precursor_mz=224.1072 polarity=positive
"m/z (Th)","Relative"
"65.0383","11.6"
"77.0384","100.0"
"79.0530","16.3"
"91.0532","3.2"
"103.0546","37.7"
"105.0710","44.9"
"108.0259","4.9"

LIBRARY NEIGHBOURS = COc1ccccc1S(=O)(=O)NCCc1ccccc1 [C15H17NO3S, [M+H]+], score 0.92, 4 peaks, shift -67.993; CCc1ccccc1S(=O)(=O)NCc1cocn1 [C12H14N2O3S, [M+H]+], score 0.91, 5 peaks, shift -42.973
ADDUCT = [M+H-NH3]+
FORMULA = C15H16N2O
DIAGNOSTIC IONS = 91.0532 = benzyl/tropylium, 77.0384 = phenyl
RDBE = 9
SMILES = Cc1ccccc1CNc1ccc(C(N)=O)cc1
INSTRUMENT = Bruker timsTOF Pro 2
COLLISION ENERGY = 60 eV
CCS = 151.5
